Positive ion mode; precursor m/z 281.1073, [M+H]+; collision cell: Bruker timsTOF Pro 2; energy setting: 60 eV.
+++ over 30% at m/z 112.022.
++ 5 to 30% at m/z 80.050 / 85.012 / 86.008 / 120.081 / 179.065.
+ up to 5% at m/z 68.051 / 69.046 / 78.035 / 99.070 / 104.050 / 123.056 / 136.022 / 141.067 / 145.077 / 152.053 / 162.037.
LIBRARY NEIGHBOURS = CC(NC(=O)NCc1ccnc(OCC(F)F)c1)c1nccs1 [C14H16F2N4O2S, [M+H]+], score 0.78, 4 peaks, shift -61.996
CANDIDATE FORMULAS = C9H17FN4O3S (-1.8 ppm), C12H16N4O2S (+2.2 ppm), C6H16ClF3N6O (-9.3 ppm); 28 CHNOPSFCl formulas within 10 ppm
FORMULA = C12H16N4O2S
RDBE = 7
SMILES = c1cnsc1CCN1CC(O)CC1c1nc(C)no1
